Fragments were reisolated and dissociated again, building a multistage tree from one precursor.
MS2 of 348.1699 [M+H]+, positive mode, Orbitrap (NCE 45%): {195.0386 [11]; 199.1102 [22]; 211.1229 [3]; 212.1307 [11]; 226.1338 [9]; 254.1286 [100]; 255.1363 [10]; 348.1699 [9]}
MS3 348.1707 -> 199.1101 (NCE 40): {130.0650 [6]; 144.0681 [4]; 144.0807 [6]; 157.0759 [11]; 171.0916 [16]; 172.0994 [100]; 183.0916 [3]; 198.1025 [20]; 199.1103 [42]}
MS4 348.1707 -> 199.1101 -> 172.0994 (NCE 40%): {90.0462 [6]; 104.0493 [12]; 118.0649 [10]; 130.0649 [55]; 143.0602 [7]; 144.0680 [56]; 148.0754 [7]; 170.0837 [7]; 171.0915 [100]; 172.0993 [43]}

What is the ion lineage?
C21H22N3O2+ -(C9H9O2)-> C12H13N3+ -(CHN)-> C11H12N2+
Formula	C21H21N3O2
Smiles	CC(Oc1ccccc1)C(=O)Nc1cccc(-c2cnc3n2CCC3)c1
